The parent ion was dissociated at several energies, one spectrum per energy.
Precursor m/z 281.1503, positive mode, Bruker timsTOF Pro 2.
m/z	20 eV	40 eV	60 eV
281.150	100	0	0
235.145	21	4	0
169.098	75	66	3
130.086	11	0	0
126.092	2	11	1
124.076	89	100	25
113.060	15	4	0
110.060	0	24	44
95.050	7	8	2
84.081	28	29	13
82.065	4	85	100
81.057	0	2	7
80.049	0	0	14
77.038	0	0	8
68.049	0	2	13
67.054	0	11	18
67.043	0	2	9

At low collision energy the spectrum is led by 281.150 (C14H21N2O4+); at high energy, 82.065 (C5H8N+) takes over.
Question: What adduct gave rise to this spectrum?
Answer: [M+H]+
Question: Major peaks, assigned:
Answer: 235.145 C13H19N2O2+; 169.098 C8H13N2O2+; 130.086 C6H12NO2+; 126.092 C7H12NO+; 124.076 C7H10NO+; 113.060 C6H9O2+; 110.060 C6H8NO+; 84.081 C5H10N+
Question: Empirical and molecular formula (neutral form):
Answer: C14H20N2O4
Question: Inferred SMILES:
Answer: Cc1noc(C)c1C(C)C(=O)NC(C)(C(=O)O)C1CC1
Question: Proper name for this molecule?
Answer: 2-cyclopropyl-2-[2-(3,5-dimethyl-1,2-oxazol-4-yl)propanamido]propanoic acid
